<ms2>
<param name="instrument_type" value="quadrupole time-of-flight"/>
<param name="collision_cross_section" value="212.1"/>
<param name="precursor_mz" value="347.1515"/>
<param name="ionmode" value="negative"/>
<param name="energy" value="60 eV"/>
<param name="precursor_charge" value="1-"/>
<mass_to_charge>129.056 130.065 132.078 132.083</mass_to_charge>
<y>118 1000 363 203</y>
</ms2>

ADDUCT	[M-H]-
CANDIDATE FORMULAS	C20H20N4O2 (+0.4 ppm), C9H23ClF2N8O2 (-3.7 ppm), C15H26FN2O4P (-7.6 ppm); 60 CHNOPSFCl formulas within 10 ppm
FORMULA	C20H20N4O2
GROUPS	amide; nitrile; benzene ring; pyridine
NAME	N'-(2-cyanoethyl)-N-(2,3-dihydro-1H-inden-5-yl)-N'-[(pyridin-2-yl)methyl]ethanediamide
SMILES	c1ccc(CN(CCC#N)C(=O)C(=O)Nc2ccc3c(c2)CCC3)nc1
